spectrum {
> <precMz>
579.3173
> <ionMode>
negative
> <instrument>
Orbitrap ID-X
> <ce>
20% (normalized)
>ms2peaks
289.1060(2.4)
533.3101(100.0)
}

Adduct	[M+HCOO]-
Formula	C30H46O8
Precursor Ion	C31H47O10-
Fragments	533.3101 C30H45O8-
Smiles	CC1(CO)CC(O)C2(C(=O)O)CCC34CC3(C=CC3C5(C)C(O)C(O)C(O)C(C)(CO)C5CCC34C)C2C1
